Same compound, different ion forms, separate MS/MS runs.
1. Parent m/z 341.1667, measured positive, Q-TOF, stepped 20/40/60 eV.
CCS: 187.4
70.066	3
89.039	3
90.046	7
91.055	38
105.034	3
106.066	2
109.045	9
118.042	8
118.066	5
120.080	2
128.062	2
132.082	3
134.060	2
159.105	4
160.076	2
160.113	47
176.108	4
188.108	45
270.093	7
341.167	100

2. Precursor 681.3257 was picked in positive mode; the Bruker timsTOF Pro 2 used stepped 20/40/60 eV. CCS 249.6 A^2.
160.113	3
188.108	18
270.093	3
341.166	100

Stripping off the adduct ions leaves 340.1594 from 341.1667 as [M+H]+; 340.1592 from 681.3257 as [2M+H]+.
FORMULA: C20H21FN2O2
FRAGMENTS: from the [M+H]+ precursor, 270.093 C16H13FNO2+; 160.113 C11H14N+; 118.042 C8H6O+; 109.045 C7H6F+; 91.055 C7H7+
SMILES: c1(CC(=O)NCc2ccc(C(=O)N3CCCC3)cc2)ccccc1F
